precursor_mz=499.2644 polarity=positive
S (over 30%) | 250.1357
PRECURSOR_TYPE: [2M+H]+. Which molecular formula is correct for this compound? C13H16FN3O. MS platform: Bruker timsTOF Pro 2. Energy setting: 20 eV. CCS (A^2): 224.7.
